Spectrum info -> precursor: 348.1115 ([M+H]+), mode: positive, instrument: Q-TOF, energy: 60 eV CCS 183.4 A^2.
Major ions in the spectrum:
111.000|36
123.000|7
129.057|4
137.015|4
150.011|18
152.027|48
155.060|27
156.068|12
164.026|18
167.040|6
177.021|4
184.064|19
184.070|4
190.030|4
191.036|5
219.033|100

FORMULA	C17H18ClN3O3
GROUPS	carboxylic acid, amide, benzene ring, piperidine, pyrazole, aryl chloride
SMILES	Cc1c(C(=O)N2CCCC(C(=O)O)C2)cnn1-c1cccc(Cl)c1
